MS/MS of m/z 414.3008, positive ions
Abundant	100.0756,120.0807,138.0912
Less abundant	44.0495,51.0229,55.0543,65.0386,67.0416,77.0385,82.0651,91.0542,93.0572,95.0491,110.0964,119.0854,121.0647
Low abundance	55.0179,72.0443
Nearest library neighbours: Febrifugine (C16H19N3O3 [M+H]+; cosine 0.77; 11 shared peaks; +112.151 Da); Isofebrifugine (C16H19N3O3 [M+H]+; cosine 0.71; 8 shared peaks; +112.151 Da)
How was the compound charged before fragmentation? [M+H-2H2O]+
Assigned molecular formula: C26H43NO5
How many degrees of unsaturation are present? 6
What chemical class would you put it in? Bile acids, alcohols and derivatives
Structural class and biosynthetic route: Terpenoids / Steroids
Tentative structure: CC(CCC(=O)NCC(=O)O)C1CCC2C3CCC4CC(O)CCC4(C)C3CC(O)C12C
State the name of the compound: Glycodeoxycholic acid
Biological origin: Streptomyces nigra, Caenorhabditis elegans
Instrument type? Orbitrap ID-X, MSn scans merged into one pseudo-MS2
CE: stepped or merged NCE 20/30/40/60
